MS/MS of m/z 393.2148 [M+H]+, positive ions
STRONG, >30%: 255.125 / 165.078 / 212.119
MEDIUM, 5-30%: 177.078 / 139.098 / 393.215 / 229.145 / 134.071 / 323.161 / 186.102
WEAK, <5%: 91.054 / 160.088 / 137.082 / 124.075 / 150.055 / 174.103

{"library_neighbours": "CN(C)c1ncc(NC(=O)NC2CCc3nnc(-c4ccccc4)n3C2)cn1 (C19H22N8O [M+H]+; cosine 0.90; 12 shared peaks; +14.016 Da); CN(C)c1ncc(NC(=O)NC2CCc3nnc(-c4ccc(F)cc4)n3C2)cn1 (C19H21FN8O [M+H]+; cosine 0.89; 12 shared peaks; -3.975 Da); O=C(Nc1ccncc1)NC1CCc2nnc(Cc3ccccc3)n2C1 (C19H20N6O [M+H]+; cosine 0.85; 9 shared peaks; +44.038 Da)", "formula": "C20H24N8O", "precursor_ion": "C20H25N8O+", "fragments": "255.125 C14H15N4O+; 212.119 C13H14N3+; 165.078 C7H9N4O+", "smiles": "CN(C)c1ncc(NC(=O)NC2CCc3nnc(Cc4ccccc4)n3C2)cn1", "instrument": "Bruker timsTOF Pro 2", "collision_energy": "40 eV", "ccs": "201.8"}
